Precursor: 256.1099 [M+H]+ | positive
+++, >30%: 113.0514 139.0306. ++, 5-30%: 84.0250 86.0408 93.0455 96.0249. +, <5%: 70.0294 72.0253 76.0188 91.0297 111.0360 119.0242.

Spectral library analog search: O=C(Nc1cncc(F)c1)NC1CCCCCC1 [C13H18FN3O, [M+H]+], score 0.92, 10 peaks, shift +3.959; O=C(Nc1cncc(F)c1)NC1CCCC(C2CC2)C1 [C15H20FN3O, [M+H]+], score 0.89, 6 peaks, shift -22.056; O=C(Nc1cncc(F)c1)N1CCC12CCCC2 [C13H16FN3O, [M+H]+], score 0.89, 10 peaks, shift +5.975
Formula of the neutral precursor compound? C11H14FN3O3
MS2 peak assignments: 139.0306 C6H4FN2O+, 113.0514 C5H6FN2+, 111.0360 C5H4FN2+, 96.0249 C5H3FN+
Precursor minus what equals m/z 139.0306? C5H11NO2
Candidate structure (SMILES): c1(F)cnccc1NC(=O)N1CCOCC1CO
Which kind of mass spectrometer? Bruker timsTOF Pro 2
Which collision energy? 60 eV
CCS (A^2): 157.0
